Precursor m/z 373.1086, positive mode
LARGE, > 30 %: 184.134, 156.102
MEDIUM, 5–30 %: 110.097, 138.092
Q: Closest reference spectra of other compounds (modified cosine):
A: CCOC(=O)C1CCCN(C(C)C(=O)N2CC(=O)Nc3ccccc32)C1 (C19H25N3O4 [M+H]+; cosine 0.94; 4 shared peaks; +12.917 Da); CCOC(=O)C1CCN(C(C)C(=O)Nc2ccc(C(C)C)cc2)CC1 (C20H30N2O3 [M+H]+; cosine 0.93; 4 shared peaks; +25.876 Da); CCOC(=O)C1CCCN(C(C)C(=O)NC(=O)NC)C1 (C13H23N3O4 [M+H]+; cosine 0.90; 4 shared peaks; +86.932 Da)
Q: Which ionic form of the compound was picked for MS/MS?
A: [M+H]+
Q: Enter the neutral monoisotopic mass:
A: 372.1007
Q: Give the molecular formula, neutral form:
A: C17H22Cl2N2O3
Q: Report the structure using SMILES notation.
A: CCOC(=O)C1CCCN(C(C)C(=O)Nc2cc(Cl)ccc2Cl)C1
Q: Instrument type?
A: Bruker timsTOF Pro 2
Q: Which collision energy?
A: 40 eV
Q: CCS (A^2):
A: 190.6
